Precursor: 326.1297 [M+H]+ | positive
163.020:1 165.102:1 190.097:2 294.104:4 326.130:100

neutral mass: 325.1227
candidate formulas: C18H16FN3O2 (-0.7 ppm), C15H20ClF4N (+1.2 ppm), C11H16FN9S (-2.8 ppm), C13H16F5N3O (+3.3 ppm), C13H25ClNO4P (+4.5 ppm); 24 CHNOPSFCl formulas within 5 ppm
formula: C18H16FN3O2
smiles: CCc1cc(C2CC2)nc(NC(=O)c2cc3cc(F)ccc3o2)n1
instrument: Orbitrap ID-X
collision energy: NCE 20
